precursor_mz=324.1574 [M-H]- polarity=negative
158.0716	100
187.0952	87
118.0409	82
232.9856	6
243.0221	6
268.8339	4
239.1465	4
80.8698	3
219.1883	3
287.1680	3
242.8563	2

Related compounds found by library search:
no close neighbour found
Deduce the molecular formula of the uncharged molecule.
C16H19N7O
Connectivity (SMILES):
CCn1cc(NC(=O)N2CCN(c3ccc(C#N)cn3)CC2)cn1
Instrument:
Bruker timsTOF Pro 2
CE:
40 eV
CCS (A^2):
207.3
